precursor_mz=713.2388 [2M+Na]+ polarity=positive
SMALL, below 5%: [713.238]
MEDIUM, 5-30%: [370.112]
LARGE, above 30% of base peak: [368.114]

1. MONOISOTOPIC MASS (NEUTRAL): 345.1244
2. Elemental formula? C18H20ClN3O2
3. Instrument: Bruker timsTOF Pro 2
4. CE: 20 eV
5. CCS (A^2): 250.7
